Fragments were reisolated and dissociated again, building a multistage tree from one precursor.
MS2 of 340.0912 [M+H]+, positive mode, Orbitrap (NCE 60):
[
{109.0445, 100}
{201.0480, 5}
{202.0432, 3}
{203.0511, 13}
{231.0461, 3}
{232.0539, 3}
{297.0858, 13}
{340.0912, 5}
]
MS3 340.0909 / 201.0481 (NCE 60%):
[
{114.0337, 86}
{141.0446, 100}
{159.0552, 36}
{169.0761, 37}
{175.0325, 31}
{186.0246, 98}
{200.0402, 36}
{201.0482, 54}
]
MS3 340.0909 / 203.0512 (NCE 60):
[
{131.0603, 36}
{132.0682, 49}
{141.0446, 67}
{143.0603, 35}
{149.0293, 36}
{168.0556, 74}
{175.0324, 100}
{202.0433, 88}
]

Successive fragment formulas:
C18H15FN3OS+, minus C8H6FO gives C10H9N3S+
FORMULA	C18H14FN3OS
NAME	3-(4-fluorobenzyl)-7,9-dimethylpyrido[3',2':4,5]thieno[3,2-d]pyrimidin-4(3H)-one
SMILES	Cc1cc(C)c2c(n1)sc1c(=O)n(Cc3ccc(F)cc3)cnc12
